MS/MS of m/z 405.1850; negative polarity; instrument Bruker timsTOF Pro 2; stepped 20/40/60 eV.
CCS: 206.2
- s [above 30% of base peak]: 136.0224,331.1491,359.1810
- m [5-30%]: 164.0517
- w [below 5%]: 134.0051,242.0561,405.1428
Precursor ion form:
[M+HCOO]-
Theoretical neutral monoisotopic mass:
360.1871
Deduce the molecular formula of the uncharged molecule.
C20H28N2O2S
What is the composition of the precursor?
C21H29N2O4S-
Structure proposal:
CC(C)(C)C(=O)N1CCC(C(=O)NC2CCSc3ccccc32)CC1
